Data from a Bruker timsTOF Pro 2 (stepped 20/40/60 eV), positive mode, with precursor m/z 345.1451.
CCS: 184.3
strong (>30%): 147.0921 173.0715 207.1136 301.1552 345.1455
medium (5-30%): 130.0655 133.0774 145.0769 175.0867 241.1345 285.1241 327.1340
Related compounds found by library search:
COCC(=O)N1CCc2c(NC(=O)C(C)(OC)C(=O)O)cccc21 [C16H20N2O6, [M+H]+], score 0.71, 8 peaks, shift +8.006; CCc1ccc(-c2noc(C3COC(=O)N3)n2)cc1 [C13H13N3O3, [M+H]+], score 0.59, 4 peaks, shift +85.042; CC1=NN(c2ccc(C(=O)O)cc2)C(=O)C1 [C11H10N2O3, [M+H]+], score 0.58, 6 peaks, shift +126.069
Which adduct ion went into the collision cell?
[M+H]+
State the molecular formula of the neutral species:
C18H20N2O5
Exercise: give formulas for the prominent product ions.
327.1340 C18H19N2O4+; 301.1552 C17H21N2O3+; 285.1241 C16H17N2O3+; 241.1345 C15H17N2O+; 207.1136 C11H15N2O2+; 173.0715 C10H9N2O+; 147.0921 C9H11N2+; 130.0655 C9H8N+
Structure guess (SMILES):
COCC(=O)N1CCc2c(NC(=O)C3(C(=O)O)CC=CC3)cccc21
